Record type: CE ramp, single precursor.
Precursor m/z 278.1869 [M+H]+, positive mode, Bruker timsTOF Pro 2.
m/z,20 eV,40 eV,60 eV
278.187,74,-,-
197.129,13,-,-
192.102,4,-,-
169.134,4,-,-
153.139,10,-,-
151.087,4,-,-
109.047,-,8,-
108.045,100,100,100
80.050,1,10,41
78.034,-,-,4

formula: C15H23N3O2
smiles: Cn1cccc1C(=O)N1CCN(C2CCCC2O)CC1
